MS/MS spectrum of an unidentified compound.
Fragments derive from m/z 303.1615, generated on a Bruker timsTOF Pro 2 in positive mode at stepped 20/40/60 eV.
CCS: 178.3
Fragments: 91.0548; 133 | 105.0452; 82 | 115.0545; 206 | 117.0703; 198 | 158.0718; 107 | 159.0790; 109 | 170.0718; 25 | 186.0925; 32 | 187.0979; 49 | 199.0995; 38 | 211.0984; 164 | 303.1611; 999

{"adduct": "[M+H]+", "formula": "C19H18N4", "smiles": "Cc1cc(NC2CC2c2ccccc2)nc(-c2ccncc2)n1"}
